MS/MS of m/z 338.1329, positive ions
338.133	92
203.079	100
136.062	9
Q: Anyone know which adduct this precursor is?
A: [M+H]+
Q: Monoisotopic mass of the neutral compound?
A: 337.1263
Q: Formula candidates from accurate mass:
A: C10H19F4N3O5 (-1.4 ppm), C14H14F3N7 (-1.9 ppm), C11H20F5N3OS (+2.7 ppm); 29 CHNOPSFCl formulas within 5 ppm
Q: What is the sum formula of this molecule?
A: C14H14F3N7
Q: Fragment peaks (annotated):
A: 203.079 C9H10F3N2+, 136.062 C5H6N5+
Q: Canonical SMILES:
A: FC(F)(F)c1nc(CNc2ncnc3nc[nH]c23)c2n1CCCC2
Q: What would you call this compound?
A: N-{[3-(trifluoromethyl)-5H,6H,7H,8H-imidazo[1,5-a]pyridin-1-yl]methyl}-7H-purin-6-amine
Q: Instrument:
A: Orbitrap ID-X
Q: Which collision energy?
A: NCE 20
